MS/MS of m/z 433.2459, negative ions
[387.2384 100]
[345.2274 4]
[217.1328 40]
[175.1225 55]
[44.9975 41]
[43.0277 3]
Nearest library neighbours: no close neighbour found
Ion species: [M+HCOO]-
What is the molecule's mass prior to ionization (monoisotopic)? 388.2474
Candidate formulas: C21H32N4O3 (+0.7 ppm), C16H33ClN8O (+2.9 ppm), C15H33N8O2P (+3.3 ppm); 19 CHNOPSFCl formulas within 5 ppm
Formula: C21H32N4O3
Elemental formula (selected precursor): C22H33N4O5-
What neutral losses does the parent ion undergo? CH2O2 (formic acid from the adduct) to 387.2384
Predicted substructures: amide; tertiary amine; aniline nitrogen; benzene ring; piperidine; morpholine
What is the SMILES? CC(=O)Nc1ccc(C(=O)NCCCN2CCOCC2)c(N2CCCCC2)c1
Putative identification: 4-ACETAMIDO-N-[3-(MORPHOLIN-4-YL)PROPYL]-2-(PIPERIDIN-1-YL)BENZAMIDE
Instrument: Orbitrap ID-X
Which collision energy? stepped or merged NCE 15/20/60
